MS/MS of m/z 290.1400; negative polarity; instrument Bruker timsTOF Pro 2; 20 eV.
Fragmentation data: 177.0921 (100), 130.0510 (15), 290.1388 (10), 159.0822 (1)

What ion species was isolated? [M-H]-
Anyone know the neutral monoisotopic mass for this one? 291.1471
Give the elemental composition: C16H21NO4
Interpreted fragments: 130.0510 C5H8NO3-
IHD? 7
Substructure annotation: carboxylic acid; amide; benzene ring; morpholine
SMILES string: Cc1ccc(CCCC(=O)N2CCOCC2C(=O)O)cc1
